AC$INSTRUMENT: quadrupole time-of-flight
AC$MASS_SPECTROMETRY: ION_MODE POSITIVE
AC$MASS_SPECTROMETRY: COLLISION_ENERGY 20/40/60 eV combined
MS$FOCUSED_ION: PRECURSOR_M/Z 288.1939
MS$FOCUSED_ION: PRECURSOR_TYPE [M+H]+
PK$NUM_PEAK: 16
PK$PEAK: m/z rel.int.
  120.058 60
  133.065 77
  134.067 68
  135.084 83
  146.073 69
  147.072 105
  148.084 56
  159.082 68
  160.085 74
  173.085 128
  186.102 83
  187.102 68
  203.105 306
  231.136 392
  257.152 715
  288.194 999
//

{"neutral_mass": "287.1858", "precursor_ion": "C14H22N7+", "fragments": "257.152 C13H17N6+; 231.136 C11H15N6+; 203.105 C9H11N6+", "neutral_losses": "CH5N (methylamine) to 257.152", "formula": "C14H21N7", "rdbe": "8", "groups": "tertiary amine, aniline nitrogen, piperazine, pyrimidine", "smiles": "CN1CCN(c2ncnc3c2nnn3C2CC2)CC1(C)C"}
